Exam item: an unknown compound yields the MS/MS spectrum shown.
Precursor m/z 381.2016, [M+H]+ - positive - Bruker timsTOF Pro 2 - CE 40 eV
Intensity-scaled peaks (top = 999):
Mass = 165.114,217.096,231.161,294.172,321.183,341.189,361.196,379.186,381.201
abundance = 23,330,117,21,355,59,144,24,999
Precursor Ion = C18H24F3N6+
Neutral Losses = FH (hydrogen fluoride) to 361.196
Formula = C18H23F3N6
Groups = aniline nitrogen; piperidine; pyrrolidine; imidazole; pyrimidine; trifluoromethyl
Smiles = Cn1cc(C(F)(F)F)nc1C1CCCN(c2cc(N3CCCC3)ncn2)C1
